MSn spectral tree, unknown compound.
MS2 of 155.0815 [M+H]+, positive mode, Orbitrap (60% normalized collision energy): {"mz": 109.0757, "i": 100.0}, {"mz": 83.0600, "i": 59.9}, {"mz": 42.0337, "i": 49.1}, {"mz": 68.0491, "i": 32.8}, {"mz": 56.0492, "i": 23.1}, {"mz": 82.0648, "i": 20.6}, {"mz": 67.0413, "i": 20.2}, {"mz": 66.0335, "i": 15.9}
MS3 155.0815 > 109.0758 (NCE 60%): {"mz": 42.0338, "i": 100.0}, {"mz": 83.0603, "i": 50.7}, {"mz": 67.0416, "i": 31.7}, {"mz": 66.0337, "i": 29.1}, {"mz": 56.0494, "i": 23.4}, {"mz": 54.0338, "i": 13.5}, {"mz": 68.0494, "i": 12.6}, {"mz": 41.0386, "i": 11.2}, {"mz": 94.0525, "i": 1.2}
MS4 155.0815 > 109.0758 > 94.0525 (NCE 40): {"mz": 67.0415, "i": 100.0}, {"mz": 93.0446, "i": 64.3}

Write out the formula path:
C7H11N2O2+ -(CH2O2)-> C6H9N2+ -(CH3)-> C5H6N2+
Formula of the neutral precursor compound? C7H10N2O2. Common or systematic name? 2-(5-methyl-1H-pyrazol-1-yl)propanoic acid. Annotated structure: Cc1ccnn1C(C)C(=O)O.
